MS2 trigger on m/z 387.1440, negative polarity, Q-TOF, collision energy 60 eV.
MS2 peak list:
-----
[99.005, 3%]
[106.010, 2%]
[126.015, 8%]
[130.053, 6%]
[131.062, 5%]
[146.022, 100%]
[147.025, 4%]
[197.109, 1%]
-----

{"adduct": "[M-H]-", "formula": "C20H19F3N4O", "smiles": "O=C(c1ccncc1C(F)(F)F)N1CCC(Cc2nc3ccccc3[nH]2)CC1"}
